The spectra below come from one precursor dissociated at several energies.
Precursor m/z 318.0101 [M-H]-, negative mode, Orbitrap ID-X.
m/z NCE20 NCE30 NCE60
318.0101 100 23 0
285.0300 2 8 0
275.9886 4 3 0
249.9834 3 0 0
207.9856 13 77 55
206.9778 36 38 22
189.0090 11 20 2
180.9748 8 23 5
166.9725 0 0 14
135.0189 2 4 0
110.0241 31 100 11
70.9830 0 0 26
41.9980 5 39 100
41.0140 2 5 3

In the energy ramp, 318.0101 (C14H9ClN3O2S-) starts as the base peak and 41.9980 (CNO-) ends as it.
Molecular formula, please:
C14H10ClN3O2S
Deduced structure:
O=C(NNc1nc(-c2ccc(Cl)cc2)cs1)c1ccco1
